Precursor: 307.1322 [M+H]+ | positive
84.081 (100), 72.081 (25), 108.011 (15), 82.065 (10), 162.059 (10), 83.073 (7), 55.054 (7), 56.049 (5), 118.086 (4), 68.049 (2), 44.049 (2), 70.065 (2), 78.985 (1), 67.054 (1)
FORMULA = C12H22N2O5S
FRAGMENTS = 108.011 C2H6NO2S+, 84.081 C5H10N+, 72.081 C4H10N+
DIAGNOSTIC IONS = 84.081 = tetrahydropyridinium (piperidine type)
SMILES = C(C(=O)O)N(CCC)C(=O)C1CCN(S(C)(=O)=O)CC1
INSTRUMENT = Orbitrap ID-X
COLLISION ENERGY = NCE 60%
